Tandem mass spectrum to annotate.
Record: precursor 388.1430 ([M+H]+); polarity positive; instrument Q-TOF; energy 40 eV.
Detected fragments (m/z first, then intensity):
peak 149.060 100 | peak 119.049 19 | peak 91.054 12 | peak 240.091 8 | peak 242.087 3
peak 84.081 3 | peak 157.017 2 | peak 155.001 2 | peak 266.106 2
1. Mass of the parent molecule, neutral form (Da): 387.1350
2. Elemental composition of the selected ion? C20H23ClN3O3+
3. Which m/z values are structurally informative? 91.054 = benzyl/tropylium; 84.081 = tetrahydropyridinium (piperidine type)
4. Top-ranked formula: C20H22ClN3O3
5. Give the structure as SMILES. CC(Nc1ncc(C(=O)N2CCCCC2)cc1Cl)c1ccc2c(c1)OCO2
